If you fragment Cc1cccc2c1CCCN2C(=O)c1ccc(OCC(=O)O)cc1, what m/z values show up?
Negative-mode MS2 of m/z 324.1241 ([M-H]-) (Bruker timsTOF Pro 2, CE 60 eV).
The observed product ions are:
[92.027: 1.00 <C6H4O-> / 142.067: 0.85 <C10H8N-> / 146.098: 0.45 <C10H12N-> / 144.082: 0.42 <C10H10N-> / 121.029: 0.30 <C7H5O2-> / 120.021: 0.10 <C7H4O2-> / 91.019: 0.03 <C6H3O->]
